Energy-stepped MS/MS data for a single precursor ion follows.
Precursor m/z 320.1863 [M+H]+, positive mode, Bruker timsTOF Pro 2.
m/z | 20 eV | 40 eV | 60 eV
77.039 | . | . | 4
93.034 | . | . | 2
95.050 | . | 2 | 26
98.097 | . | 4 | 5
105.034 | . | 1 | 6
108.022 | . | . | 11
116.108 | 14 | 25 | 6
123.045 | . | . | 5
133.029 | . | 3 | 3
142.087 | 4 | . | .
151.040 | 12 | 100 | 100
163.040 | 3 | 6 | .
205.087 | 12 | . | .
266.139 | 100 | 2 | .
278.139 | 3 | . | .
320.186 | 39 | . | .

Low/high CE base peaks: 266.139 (C14H20NO4+) / 151.040 (C8H7O3+).
- Assign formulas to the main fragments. 266.139 C14H20NO4+, 205.087 C12H13O3+, 151.040 C8H7O3+, 116.108 C6H14NO+, 108.022 C6H4O2+, 95.050 C6H7O+
- MolecularFormula: C18H25NO4
- Predicted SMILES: COc1ccc(C(=O)N2CCC(CO)CC2)c(OCC2CC2)c1
- What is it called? {1-[2-(cyclopropylmethoxy)-4-methoxybenzoyl]piperidin-4-yl}methanol
